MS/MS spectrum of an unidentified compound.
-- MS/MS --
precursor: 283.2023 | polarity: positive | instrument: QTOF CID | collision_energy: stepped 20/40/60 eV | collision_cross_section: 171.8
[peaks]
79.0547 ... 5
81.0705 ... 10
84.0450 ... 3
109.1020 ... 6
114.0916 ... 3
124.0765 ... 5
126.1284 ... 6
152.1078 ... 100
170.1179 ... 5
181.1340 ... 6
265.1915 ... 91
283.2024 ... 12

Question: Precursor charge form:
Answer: [M+H]+
Question: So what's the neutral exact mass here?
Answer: 282.1943
Question: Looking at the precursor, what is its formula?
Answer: C15H27N2O3+
Question: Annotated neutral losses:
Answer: H2O (water) to 265.1915
Question: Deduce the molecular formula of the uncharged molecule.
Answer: C15H26N2O3
Question: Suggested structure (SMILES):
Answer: CC(C)C(CNC(=O)N1CCC(C2CC2)CC1)C(=O)O
Question: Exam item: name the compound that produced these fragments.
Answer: 2-{[(4-cyclopropylpiperidine-1-carbonyl)amino]methyl}-3-methylbutanoic acid
